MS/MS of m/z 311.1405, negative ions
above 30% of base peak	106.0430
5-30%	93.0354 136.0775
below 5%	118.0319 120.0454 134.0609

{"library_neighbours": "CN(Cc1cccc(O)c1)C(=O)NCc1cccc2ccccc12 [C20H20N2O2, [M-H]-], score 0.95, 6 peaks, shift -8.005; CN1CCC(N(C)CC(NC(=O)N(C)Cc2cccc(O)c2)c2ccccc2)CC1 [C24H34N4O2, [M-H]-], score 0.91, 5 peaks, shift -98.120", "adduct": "[M-H]-", "candidate_formulas": "C18H20N2O3 (+1.2 ppm), C15H27ClF2S (-3.9 ppm), C8H21FN8O2S (-4.6 ppm), C16H17FN6 (-6.7 ppm), C14H26ClFO4 (-8.3 ppm); 37 CHNOPSFCl formulas within 10 ppm", "formula": "C18H20N2O3", "precursor_ion": "C18H19N2O3-", "fragments": "136.0775 C8H10NO-, 106.0430 C7H6O-, 93.0354 C6H5O-", "smiles": "O1c2ccccc2CC1CNC(=O)N(C)Cc1cccc(O)c1", "instrument": "Bruker timsTOF Pro 2", "collision_energy": "60 eV", "ccs": "174.9"}
